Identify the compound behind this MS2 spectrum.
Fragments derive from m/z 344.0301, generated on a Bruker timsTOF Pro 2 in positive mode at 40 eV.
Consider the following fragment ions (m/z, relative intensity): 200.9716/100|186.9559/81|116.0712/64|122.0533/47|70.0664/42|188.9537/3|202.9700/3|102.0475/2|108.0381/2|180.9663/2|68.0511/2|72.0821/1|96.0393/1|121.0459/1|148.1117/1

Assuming [M+H]+, subtracting the adduct gives 344.0301 - 1.0073 = 343.0228 Da for the neutral.
Allowing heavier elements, C14H15BrFNO3 fits at +2.6 ppm (RDBE 7).
Candidate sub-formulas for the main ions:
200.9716 C8H7BrF+, loss of C6H9NO3
186.9559 C7H5BrF+, loss of C7H11NO3
122.0533 C8H7F+, loss of C6H9BrNO3
116.0712 C5H10NO2+, loss of C9H6BrFO
70.0664 C4H8N+, loss of C10H8BrFO3; pyrrolinium (proline/pyrrolidine immonium)
The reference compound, O=C(O)C1CCCN1C(=O)CCc1ccc(Br)cc1F, has the formula C14H15BrFNO3.
